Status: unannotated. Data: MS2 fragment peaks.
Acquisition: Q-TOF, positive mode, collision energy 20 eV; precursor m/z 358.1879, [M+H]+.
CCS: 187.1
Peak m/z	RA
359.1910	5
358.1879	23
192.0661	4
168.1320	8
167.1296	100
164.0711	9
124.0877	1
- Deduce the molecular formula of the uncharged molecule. C18H23N5O3
- Annotation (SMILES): Cn1cc(N2CCN(C(=O)CNC(=O)COc3ccccc3)CC2)cn1
- Structure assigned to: N-{2-[4-(1-methyl-1H-pyrazol-4-yl)piperazin-1-yl]-2-oxoethyl}-2-phenoxyacetamide
